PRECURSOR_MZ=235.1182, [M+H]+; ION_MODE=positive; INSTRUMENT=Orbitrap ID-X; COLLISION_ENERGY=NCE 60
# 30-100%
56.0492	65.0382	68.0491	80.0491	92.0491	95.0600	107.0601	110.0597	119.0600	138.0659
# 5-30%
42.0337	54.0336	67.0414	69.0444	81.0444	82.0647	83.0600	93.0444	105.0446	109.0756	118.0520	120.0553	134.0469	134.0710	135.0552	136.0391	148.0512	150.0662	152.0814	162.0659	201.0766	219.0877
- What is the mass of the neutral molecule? 234.1117
- Precursor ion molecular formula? C11H15N4O2+
- For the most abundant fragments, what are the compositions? 219.0877 C10H11N4O2+, 107.0601 C6H7N2+, 95.0600 C5H7N2+, 93.0444 C5H5N2+, 80.0491 C5H6N+
- Name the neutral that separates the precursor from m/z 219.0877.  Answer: CH4
- What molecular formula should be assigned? C11H14N4O2
- Resolved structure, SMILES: CCc1nccn1-c1c(C(=O)O)c(C)nn1C
